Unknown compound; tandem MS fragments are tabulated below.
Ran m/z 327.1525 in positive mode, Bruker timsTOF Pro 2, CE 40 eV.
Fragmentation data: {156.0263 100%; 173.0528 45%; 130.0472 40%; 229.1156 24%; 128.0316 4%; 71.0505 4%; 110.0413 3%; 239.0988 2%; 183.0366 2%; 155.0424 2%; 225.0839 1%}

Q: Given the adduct [M+H]+, what is the neutral mass? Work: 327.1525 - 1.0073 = 326.1452 Da.
Elemental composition C16H20F2N2O3 (+3.1 ppm, RDBE 7), picked from 43 formulas within 10 ppm.
Subformula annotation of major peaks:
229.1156 C11H15F2N2O+, loss of C5H6O2
173.0528 C7H7F2N2O+, loss of C9H14O2
156.0263 C7H4F2NO+, loss of C9H17NO2
130.0472 C6H6F2N+, loss of C10H15NO3
128.0316 C6H4F2N+, loss of C10H17NO3
Bond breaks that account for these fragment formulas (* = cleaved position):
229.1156 *Nc1c(F)cc(C(=O)NCC(C)C)cc1F
173.0528 *NC(=O)c1cc(F)c(N*)c(F)c1
130.0472 *Nc1c(F)cc(*)cc1F
128.0316 *Nc1c(F)cc(*)cc1F
With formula C16H20F2N2O3, the structure that explains the spectrum is c1(C(=O)NCC(C)C)cc(F)c(NC(=O)C2CCCO2)c(F)c1.
